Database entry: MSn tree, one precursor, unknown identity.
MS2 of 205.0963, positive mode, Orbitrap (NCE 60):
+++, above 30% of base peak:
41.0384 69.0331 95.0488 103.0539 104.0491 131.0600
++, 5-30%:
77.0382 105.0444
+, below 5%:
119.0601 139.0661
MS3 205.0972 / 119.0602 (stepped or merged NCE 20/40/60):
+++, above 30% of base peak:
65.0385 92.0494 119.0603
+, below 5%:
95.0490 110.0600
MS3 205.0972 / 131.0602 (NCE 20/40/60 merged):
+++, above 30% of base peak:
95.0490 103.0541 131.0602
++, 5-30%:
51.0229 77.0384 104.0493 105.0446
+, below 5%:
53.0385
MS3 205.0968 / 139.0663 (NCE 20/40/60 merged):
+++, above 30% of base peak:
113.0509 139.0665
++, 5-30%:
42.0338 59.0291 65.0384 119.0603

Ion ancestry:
C11H13N2O2+, minus C4H6O2 gives C7H7N2+
C11H13N2O2+, minus C3H6O2 gives C8H7N2+
- So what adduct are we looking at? [M+H]+
- What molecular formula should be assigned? C11H12N2O2
- Best-matching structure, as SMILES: CC(Cn1ncc2ccccc21)C(=O)O
